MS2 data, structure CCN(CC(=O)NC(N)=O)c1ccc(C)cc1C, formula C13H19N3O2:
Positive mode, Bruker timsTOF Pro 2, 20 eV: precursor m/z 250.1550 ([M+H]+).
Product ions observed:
134.0967=0.029 C9H12N+|149.1204=0.195 C10H15N+|162.1283=1.000 C11H16N+|204.0893=0.023 C11H12N2O2+|207.1499=0.128 C12H19N2O+|233.1293=0.721 C13H17N2O2+
Ion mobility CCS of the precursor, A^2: 158.0
